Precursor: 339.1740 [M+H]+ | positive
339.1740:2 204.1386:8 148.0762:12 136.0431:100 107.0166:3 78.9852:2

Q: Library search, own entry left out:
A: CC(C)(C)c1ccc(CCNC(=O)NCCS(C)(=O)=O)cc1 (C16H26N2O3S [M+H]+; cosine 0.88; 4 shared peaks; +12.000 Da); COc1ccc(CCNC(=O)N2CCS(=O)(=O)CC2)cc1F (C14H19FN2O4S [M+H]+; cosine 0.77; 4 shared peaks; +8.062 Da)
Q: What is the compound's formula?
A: C17H26N2O3S
Q: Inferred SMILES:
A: CC(C)(C)c1ccc(CCNC(=O)N2CCS(=O)(=O)CC2)cc1
Q: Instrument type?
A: Bruker timsTOF Pro 2
Q: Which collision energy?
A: 20/40/60 eV combined
Q: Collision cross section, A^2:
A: 181.1
